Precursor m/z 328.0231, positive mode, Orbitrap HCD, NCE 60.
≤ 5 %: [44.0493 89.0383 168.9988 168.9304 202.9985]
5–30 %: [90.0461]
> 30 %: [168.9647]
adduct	[M+H]+
formula	C11H14BrN5S
smiles	Cn1nnnc1SCCNCc1ccc(Br)cc1
